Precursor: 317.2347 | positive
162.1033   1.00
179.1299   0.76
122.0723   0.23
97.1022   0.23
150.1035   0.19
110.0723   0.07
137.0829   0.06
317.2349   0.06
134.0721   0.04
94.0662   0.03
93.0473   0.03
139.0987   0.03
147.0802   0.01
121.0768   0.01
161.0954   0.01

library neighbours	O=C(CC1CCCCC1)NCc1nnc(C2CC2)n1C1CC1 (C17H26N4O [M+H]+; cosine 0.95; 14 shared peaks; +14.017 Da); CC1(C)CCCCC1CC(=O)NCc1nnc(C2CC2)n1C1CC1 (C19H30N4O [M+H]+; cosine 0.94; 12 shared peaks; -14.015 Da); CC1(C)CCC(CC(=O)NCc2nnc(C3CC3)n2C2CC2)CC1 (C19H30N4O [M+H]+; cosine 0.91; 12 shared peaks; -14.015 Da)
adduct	[M+H]+
formula	C18H28N4O
precursor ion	C18H29N4O+
smiles	CC1(CC(=O)NCc2nnc(C3CC3)n2C2CC2)CCCCC1
instrument	Bruker timsTOF Pro 2
collision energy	40 eV
ccs	183.8
